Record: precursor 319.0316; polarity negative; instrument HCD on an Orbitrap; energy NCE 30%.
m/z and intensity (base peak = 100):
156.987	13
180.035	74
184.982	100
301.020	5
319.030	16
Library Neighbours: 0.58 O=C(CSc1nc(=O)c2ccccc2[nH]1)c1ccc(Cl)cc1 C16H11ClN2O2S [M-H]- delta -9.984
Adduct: [M-H]-
Neutral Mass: 320.0386
Formula: C15H13ClN2O2S
Groups: ketone, thioether, benzene ring, pyrimidine, aryl chloride
Smiles: O=C(CSc1nc(=O)[nH]c2c1CCC2)c1ccc(Cl)cc1
